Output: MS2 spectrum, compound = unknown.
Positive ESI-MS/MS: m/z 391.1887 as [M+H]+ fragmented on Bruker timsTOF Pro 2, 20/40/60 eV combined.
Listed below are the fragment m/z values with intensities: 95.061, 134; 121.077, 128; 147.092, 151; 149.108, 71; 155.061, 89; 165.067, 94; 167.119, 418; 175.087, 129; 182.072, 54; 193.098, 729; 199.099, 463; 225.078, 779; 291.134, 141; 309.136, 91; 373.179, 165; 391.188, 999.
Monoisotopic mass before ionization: 390.1804
Parent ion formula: C21H23N6O2+
MS2 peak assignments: 373.179 C21H21N6O+, 291.134 C16H15N6+, 225.078 C12H9N4O+, 199.099 C11H11N4+, 193.098 C10H13N2O2+, 167.119 C9H15N2O+, 147.092 C9H11N2+, 95.061 C5H7N2+
What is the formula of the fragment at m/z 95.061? C5H7N2+
Precursor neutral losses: H2O (water) to 373.179
Predicted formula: C21H22N6O2
Unsaturation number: 14
Substructures: amide, nitrile, benzene ring, pyrazole
Compound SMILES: Cc1cc(NC(=O)C2CCCOC2c2ccnn2C)nn1-c1cccc(C#N)c1
